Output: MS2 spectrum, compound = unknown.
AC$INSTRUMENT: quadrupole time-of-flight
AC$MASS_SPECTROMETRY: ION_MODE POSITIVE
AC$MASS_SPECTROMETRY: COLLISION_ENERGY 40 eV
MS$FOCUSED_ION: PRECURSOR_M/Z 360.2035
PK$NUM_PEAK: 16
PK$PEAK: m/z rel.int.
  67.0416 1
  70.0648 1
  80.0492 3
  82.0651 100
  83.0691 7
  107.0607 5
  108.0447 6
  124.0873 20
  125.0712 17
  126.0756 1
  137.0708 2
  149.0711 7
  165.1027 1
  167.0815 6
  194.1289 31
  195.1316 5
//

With [M+H]+ as the ion type, we get M = 360.2035 - 1.0073 = 359.1962.
Searched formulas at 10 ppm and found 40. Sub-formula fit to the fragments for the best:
C18H25N5O3 +1.3 ppm, 97%
C15H26FN5O4 -1.8 ppm, 97%
C12H26N9O2P +4.2 ppm, 97%
C15H29N5O3S -8.0 ppm, 97%
C16H24F3N5O +8.2 ppm, 97%
Result: C18H25N5O3 (+1.3 ppm, RDBE 9). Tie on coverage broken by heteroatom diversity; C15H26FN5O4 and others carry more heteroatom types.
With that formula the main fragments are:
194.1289 C10H16N3O+, loss of C8H10N2O2
167.0815 C8H11N2O2+, loss of C10H15N3O
149.0711 C8H9N2O+, loss of C10H17N3O2
125.0712 C6H9N2O+, loss of C12H17N3O2
124.0873 C6H10N3+, loss of C12H16N2O3
108.0447 C6H6NO+, loss of C12H20N4O2
82.0651 C5H8N+, loss of C13H18N4O3
Assign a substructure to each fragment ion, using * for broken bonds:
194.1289 *C1CCN(Cc2noc(CCC)n2)C1
167.0815 *Oc1ccnc(CNC(C)=O)c1
149.0711 *c1ccnc(CNC(C)=O)c1
125.0712 *Cc1noc(CCC)n1
All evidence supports C18H25N5O3 with the connectivity c1cnc(CNC(C)=O)cc1OC1CCN(Cc2noc(CCC)n2)C1.
Any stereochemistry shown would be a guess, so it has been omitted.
